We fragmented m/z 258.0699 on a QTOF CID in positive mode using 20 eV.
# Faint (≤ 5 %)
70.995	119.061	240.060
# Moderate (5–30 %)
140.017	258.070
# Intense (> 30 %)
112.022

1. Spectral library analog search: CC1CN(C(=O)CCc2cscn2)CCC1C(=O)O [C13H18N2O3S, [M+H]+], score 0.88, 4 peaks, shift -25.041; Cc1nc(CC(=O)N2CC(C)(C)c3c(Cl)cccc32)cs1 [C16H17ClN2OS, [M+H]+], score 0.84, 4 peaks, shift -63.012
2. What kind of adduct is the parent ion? [M+H]+
3. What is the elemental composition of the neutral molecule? C13H11N3OS
4. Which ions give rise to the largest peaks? 240.060 C13H10N3S+; 140.017 C6H6NOS+; 112.022 C5H6NS+
5. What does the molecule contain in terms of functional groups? amide, nitrile, benzene ring, thiazole
6. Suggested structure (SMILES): Cc1nc(CC(=O)Nc2ccc(C#N)cc2)cs1
